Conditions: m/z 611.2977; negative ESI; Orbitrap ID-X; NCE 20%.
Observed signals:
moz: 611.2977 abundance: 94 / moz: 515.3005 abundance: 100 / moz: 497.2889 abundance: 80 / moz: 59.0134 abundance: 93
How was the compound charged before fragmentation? [M+Cl]-
Give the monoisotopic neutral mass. 576.3298
What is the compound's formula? C32H48O9
Formula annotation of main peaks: 515.3005 C30H43O7-; 59.0134 C2H3O2-
Rings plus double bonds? 9
What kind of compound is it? Steroid lactones
Can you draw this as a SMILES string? COC1CC(OC2CCC3(C)C(CCC4C3CCC3(C)C(C5=CC(=O)OC5)C(OC(C)=O)CC43O)C2)OC(C)C1O
What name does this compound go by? Oleandrin
